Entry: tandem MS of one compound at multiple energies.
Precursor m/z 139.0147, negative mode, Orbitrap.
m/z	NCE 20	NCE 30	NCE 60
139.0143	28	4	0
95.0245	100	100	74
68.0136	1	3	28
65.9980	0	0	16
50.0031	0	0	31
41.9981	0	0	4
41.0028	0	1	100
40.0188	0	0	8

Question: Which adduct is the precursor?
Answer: [M-H]-
Question: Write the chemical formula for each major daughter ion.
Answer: 95.0245 C4H3N2O-
Question: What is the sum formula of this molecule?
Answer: C5H4N2O3
Question: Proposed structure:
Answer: O=C(O)c1c[nH]ncc1=O
